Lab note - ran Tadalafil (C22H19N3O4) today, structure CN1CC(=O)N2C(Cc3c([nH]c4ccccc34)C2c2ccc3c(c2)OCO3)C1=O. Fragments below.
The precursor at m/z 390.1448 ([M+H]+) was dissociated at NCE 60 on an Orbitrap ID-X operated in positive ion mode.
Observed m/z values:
dominant (30-100%): 135.044 [C8H7O2+]	169.076 [C11H9N2+]	262.086 [C17H12NO2+]
intermediate (5-30%): 130.065 [C9H8N+]	197.071 [C12H9N2O+]	204.081 [C15H10N+]	205.089 [C15H11N+]	206.096 [C15H12N+]	232.076 [C16H10NO+]	233.083 [C16H11NO+]	240.113 [C14H14N3O+]	274.086 [C18H12NO2+]
